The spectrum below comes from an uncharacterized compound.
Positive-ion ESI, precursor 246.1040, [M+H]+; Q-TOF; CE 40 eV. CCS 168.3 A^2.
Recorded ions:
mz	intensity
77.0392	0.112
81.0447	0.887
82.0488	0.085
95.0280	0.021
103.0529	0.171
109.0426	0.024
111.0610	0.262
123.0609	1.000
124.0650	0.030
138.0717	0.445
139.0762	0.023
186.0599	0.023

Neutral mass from [M+H]+: 246.1040 - 1.0073 = 245.0967 Da.
How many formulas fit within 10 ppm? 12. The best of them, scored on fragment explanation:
C13H12FN3O +1.2 ppm, 89%
C10H13F2N3O2 -3.5 ppm, 90%
C6H9F2N9 +7.4 ppm, 89%
Fragment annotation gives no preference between C13H12FN3O and C10H13F2N3O2; C13H12FN3O is the formula (+1.2 ppm, RDBE 9).
Proposed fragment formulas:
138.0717 C8H9FN+, loss of C5H4N2O
123.0609 C8H8F+, loss of C5H5N3O
111.0610 C7H8F+, loss of C6H5N3O
103.0529 C8H7+, loss of C5H6FN3O
81.0447 C4H5N2+, loss of C9H8FNO
Portions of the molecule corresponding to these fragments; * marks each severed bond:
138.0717 *NCc1ccc(F)c(C)c1
123.0609 *Cc1ccc(F)c(C)c1
111.0610 *c1ccc(F)c(C)c1
103.0529 *Cc1ccc(*)c(C)c1
Best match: Cc1cc(CNC(=O)c2cnccn2)ccc1F [C13H12FN3O]
